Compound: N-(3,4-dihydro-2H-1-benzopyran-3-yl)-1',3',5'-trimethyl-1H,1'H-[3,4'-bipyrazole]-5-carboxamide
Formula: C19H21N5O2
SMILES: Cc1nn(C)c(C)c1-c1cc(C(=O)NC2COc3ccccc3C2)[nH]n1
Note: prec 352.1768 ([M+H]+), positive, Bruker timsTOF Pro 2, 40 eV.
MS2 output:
77.0391,2
79.0548,2
106.0655,4
131.0619,4
132.0683,10
146.0845,4
147.0919,33
148.0908,5
175.0868,10
203.0931,100
CCS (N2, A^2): 195.4
